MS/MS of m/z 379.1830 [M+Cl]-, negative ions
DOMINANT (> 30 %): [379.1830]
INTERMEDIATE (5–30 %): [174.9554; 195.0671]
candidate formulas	C17H32N2O3S (+0.7 ppm), C25H28O (-1.2 ppm), C20H28F4 (+2.6 ppm), C18H25FN6 (+3.3 ppm); 11 CHNOPSFCl formulas within 5 ppm
formula	C17H32N2O3S
smiles	CC1CCCCC1CCNC(=O)NC1CCCC(S(C)(=O)=O)C1
instrument	Orbitrap ID-X
collision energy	NCE 20
